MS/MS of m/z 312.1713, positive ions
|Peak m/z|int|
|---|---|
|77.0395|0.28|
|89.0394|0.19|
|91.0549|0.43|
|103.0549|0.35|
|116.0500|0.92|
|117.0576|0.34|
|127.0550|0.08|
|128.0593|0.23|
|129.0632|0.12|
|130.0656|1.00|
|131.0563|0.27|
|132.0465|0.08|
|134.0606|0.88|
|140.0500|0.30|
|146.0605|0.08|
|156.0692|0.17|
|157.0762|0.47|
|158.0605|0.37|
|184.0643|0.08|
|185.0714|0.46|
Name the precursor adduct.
[M+H]+
Possible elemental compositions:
C18H21N3O2 (+2.1 ppm), C10H25N5O4S (+4.2 ppm), C14H27ClFNO3 (-7.5 ppm); 26 CHNOPSFCl formulas within 10 ppm
Chemical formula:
C18H21N3O2
What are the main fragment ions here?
185.0714 C11H9N2O+, 157.0762 C10H9N2+, 134.0606 C8H8NO+, 116.0500 C8H6N+, 91.0549 C7H7+
Key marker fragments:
91.0549 = benzyl/tropylium, 77.0395 = phenyl
Resolved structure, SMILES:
O=C(c1ccccc1Cn1cccn1)N1C2CCC1C(CO)C2
Library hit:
(7-{2-[(1H-pyrazol-1-yl)methyl]benzoyl}-7-azabicyclo[2.2.1]heptan-2-yl)methanol
MS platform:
Bruker timsTOF Pro 2
Collision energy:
60 eV
Collision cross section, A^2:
170.5
